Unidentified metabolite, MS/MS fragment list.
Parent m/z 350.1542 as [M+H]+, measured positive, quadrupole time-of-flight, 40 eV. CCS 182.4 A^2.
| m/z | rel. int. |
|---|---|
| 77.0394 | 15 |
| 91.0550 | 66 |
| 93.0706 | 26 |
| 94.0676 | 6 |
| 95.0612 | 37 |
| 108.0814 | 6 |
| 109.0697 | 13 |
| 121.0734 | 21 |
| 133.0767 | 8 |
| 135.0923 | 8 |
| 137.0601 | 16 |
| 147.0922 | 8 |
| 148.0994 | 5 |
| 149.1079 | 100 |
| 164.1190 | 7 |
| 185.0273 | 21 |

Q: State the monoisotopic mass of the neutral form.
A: 349.1460
Q: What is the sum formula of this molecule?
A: C17H23N3O3S
Q: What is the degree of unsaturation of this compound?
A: 8
Q: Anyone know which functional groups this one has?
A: methoxy; sulfonamide; benzene ring; piperidine; pyrazole
Q: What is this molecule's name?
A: 1-(2-methoxy-5-methylbenzenesulfonyl)-2-(3-methyl-1H-pyrazol-5-yl)piperidine
Q: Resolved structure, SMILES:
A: COc1ccc(C)cc1S(=O)(=O)N1CCCCC1c1cc(C)n[nH]1
